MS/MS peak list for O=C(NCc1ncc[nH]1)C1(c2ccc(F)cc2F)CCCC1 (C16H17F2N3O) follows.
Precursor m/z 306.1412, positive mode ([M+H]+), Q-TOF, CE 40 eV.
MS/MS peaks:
81.0449	10	C4H5N2+
127.0359	100	C7H5F2+
181.0829	22	C11H11F2+
